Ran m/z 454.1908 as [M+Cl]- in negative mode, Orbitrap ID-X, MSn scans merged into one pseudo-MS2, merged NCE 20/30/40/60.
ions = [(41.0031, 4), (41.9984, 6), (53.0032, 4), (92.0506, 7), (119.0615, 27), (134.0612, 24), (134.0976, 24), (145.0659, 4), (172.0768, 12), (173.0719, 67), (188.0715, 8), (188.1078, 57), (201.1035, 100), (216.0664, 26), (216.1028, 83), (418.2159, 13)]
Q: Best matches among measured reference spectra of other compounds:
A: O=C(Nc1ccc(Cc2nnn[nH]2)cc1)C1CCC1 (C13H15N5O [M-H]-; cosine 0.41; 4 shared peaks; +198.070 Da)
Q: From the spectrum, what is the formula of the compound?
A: C25H29N3O3
Q: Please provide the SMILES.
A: CC(C)c1ccc(NC(=O)C2CC(=O)N(c3cccc(NC(=O)C4CCC4)c3)C2)cc1
Q: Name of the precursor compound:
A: 1-(3-CYCLOBUTANEAMIDOPHENYL)-5-OXO-N-[4-(PROPAN-2-YL)PHENYL]PYRROLIDINE-3-CARBOXAMIDE
